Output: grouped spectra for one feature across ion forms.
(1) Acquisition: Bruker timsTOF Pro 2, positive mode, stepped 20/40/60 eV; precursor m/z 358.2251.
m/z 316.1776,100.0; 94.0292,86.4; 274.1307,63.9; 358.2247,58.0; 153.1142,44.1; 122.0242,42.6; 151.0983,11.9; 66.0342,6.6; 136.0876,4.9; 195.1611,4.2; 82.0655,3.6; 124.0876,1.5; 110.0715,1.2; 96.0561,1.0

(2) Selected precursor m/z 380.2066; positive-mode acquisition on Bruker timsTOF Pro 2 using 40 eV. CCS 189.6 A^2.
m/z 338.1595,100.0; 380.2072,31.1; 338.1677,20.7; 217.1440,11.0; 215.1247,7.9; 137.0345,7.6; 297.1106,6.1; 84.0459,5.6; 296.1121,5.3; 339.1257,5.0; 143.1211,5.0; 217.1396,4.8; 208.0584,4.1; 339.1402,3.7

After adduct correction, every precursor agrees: 357.2178 from 358.2251 as [M+H]+; 357.2174 from 380.2066 as [M+Na]+.
Anyone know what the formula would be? C19H27N5O2. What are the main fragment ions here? from the [M+Na]+ precursor, 338.1595 C16H21N5NaO2+, 296.1121 C13H15N5NaO2+, 137.0345 C6H5N2O2+, 84.0459 C4H6NO+. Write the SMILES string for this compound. n1ncn(C(C)C)c1C1CCN(C(=O)c2cccc(OC(C)C)n2)CC1.
